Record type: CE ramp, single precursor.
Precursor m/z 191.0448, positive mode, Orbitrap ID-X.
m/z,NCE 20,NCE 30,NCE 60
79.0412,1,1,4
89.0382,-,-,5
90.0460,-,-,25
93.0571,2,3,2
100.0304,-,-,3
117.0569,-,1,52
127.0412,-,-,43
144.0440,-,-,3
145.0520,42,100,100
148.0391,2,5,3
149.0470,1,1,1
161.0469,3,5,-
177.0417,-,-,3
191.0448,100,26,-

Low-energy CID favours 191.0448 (C9H7N2O3+), whereas high-energy CID favours 145.0520 (C9H7NO+).
ADDUCT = [M+H]+
FORMULA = C9H6N2O3
CLASS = Quinolines and derivatives / Nitroquinolines and derivatives
SMILES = O=[N+]([O-])c1ccc(O)c2ncccc12
NAME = Nitroxoline
